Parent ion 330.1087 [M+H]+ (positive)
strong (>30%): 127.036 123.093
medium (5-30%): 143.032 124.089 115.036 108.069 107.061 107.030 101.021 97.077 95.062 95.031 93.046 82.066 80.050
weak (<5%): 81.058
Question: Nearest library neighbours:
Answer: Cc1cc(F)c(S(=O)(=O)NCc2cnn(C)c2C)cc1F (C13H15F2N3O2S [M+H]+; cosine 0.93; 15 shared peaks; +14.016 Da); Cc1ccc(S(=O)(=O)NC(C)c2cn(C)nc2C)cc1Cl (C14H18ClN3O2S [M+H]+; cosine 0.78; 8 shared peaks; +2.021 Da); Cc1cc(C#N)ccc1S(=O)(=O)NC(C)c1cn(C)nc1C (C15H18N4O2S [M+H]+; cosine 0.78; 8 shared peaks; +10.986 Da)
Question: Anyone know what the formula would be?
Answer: C14H17F2N3O2S
Question: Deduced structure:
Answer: Cc1cc(S(=O)(=O)NC(C)c2cnn(C)c2C)c(F)cc1F
Question: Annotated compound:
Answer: N-[1-(1,5-dimethyl-1H-pyrazol-4-yl)ethyl]-2,4-difluoro-5-methylbenzene-1-sulfonamide
Question: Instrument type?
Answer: Bruker timsTOF Pro 2
Question: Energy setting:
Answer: 60 eV
Question: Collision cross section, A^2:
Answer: 175.4
